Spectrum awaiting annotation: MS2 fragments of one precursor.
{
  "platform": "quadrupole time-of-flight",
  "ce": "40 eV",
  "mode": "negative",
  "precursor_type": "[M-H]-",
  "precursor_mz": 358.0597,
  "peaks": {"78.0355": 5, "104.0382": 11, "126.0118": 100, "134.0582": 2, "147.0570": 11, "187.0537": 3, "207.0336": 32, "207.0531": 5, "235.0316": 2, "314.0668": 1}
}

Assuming [M-H]-, what neutral mass results? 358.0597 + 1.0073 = 359.0670 Da.
121 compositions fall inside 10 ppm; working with C17H14ClN3O4 (-0.9 ppm; RDBE 12).
The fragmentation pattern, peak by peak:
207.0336 C10H8ClN2O-, loss of C7H5NO3
147.0570 C8H7N2O-, loss of C9H6ClNO3
126.0118 C6H5ClN-, loss of C11H8N2O4
104.0382 C6H4N2-, loss of C11H9ClNO4
78.0355 C5H4N-, loss of C12H9ClN2O4
With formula C17H14ClN3O4, the structure that explains the spectrum is c1cccc(Cl)c1N1CCC(NC(=O)c2ccc(C(=O)O)nc2)C1=O.
